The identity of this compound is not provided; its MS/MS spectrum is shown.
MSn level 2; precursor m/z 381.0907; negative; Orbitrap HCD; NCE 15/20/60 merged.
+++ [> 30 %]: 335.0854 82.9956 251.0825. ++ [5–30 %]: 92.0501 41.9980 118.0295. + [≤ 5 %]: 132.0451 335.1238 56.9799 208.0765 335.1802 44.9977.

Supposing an [M+HCOO]- ion, M works out to 381.0907 - 44.9982 = 336.0925 Da.
Elemental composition C19H16N2O2S (-2.2 ppm, RDBE 13), picked from 48 formulas within 5 ppm.
Product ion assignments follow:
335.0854 C19H15N2O2S-, loss of formic acid from the adduct (CH2O2)
251.0825 C15H11N2O2-, loss of C5H6O2S
118.0295 C7H4NO-, loss of C13H13NO3S
92.0501 C6H6N-, loss of C14H11NO4S
82.9956 C4H3S-, loss of C16H14N2O4
41.9980 CNO-, loss of C19H17NO3S; cyanate
Each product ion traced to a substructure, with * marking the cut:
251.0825 *C(=O)Nc1cccc(C(=O)Nc2cccc(C)c2)c1
82.9956 *c1cccs1
Correct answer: Cc1cccc(NC(=O)c2cccc(NC(=O)c3cccs3)c2)c1 with formula C19H16N2O2S
